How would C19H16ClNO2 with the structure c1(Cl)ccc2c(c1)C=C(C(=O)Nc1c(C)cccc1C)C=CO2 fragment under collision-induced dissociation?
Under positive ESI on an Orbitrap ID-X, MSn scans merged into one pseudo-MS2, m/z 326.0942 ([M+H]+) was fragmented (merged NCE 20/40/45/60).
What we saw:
strong [above 30% of base peak] at m/z 205.005 [C11H6ClO2+],149.015 [C9H6Cl+],326.094 [C19H17ClNO2+].
medium [5-30%] at m/z 177.010 [C10H6ClO+],114.046 [C9H6+],142.041,122.096 [C8H12N+],107.073 [C7H9N+],106.065 [C7H8N+],113.038 [C9H5+],88.031 [C7H4+],98.999 [C5H4Cl+],132.057,190.097.
weak [below 5%] at m/z 204.113.
